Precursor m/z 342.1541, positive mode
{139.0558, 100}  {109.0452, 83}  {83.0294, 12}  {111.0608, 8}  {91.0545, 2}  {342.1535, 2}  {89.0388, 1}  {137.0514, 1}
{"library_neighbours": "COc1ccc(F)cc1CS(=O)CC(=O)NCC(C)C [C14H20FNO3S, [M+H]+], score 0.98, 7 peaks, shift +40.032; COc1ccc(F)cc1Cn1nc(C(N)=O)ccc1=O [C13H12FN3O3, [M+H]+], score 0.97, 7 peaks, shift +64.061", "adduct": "[M+H]+", "formula": "C17H24FNO3S", "fragments": "139.0558 C8H8FO+; 111.0608 C7H8F+; 109.0452 C7H6F+; 83.0294 C5H4F+", "smiles": "COc1ccc(F)cc1CS(=O)CC(=O)NCC1CCCCC1", "instrument": "Bruker timsTOF Pro 2", "collision_energy": "20/40/60 eV combined", "ccs": "178.7"}
